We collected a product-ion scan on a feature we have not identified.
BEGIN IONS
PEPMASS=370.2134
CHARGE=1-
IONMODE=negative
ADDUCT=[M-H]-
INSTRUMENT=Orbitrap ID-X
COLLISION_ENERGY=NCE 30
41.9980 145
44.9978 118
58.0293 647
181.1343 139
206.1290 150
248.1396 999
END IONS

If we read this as [M-H]-, the neutral should be 370.2134 + 1.0073 = 371.2207 Da.
20 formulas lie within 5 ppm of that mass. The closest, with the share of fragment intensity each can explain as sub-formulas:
C11H27F2N9O3 +0.5 ppm, 100%
C21H29N3O3 -0.6 ppm, 100%
C15H30N7O2P +2.2 ppm, 100%
C14H26FN9O2 +3.6 ppm, 100%
Tied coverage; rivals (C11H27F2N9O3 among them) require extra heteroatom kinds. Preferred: C21H29N3O3, -0.6 ppm, RDBE 9.
Explaining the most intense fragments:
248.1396 C13H18N3O2-, loss of C8H10O
206.1290 C11H16N3O-, loss of C10H12O2
181.1343 C10H17N2O-, loss of C11H11NO2
58.0293 C2H4NO-, loss of C19H24N2O2
41.9980 CNO-, loss of C20H28N2O2; cyanate
Rough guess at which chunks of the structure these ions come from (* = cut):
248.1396 *CCNC(=O)C12CC(CN*)(C1)OC21CCNCC1
181.1343 *NCC12CC(*)(C1)C1(CCNCC1)O2
58.0293 *NC(C)=O
Identified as N(CCc1ccccc1)C(=O)C12CC(CNC(C)=O)(C1)OC21CCNCC1 (molecular formula C21H29N3O3).
Be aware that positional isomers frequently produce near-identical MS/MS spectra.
